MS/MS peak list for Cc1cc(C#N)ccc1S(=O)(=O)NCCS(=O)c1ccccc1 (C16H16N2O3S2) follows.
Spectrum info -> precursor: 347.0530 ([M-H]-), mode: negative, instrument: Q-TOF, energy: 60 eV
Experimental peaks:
tall (>30%)	93.0349 / 125.0072 / 130.0666
medium (5-30%)	64.9705 / 77.0395 / 97.0119 / 116.0509 / 123.9989 / 131.0637 / 141.0456
short (<5%)	63.9622 / 91.0198
Collision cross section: 177.2
